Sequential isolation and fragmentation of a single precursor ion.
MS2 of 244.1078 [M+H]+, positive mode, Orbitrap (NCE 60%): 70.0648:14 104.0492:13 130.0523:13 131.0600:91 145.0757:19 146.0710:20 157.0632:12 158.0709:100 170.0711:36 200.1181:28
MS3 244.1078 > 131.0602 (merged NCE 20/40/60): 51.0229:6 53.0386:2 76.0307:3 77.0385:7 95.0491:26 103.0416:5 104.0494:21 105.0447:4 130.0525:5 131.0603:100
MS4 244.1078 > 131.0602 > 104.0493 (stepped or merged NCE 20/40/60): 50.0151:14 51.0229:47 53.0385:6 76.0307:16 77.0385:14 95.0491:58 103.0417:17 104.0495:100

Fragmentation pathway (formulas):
C13H14N3O2+ -(C5H7NO2)-> C8H7N2+ -(CHN)-> C7H6N+
1. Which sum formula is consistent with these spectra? C13H13N3O2
2. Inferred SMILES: C1CCN(c2ncnc3ccccc23)C1C(=O)O
